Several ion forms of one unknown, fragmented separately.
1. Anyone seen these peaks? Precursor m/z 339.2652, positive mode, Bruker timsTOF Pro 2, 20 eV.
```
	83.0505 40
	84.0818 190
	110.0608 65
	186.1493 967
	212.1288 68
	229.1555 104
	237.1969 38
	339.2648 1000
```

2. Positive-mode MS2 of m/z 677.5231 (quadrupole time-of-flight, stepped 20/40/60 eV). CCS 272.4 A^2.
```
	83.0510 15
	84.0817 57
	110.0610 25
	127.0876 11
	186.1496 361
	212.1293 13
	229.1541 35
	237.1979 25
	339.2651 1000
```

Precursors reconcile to 338.2579 from 339.2652 as [M+H]+; 338.2579 from 677.5231 as [2M+H]+.
{"formula": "C19H34N2O3", "fragments": "from the [M+H]+ precursor, 229.1555 C11H21N2O3+, 212.1288 C11H18NO3+, 186.1493 C10H20NO2+, 110.0608 C6H8NO+, 84.0818 C5H10N+", "smiles": "CCC1CCCCC1NC(=O)N1CCC(OCC2CCOC2)CC1", "name": "N-(2-ethylcyclohexyl)-4-[(oxolan-3-yl)methoxy]piperidine-1-carboxamide"}
